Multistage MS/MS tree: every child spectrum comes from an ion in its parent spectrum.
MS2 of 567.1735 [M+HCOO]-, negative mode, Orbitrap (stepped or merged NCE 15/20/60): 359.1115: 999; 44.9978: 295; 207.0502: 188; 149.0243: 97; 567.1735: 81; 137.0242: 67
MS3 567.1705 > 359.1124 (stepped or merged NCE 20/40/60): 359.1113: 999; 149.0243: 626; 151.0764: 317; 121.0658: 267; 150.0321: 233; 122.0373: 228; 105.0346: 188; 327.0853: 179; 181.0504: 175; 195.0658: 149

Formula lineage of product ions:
C26H31O14- -(C7H12O7)-> C19H19O7-
Formula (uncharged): C25H30O12. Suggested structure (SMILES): COC(=O)c1c(C)cc(OC(=O)c2c(C)cc(OC)cc2OC)cc1OC1OC(CO)C(O)C(O)C1O.
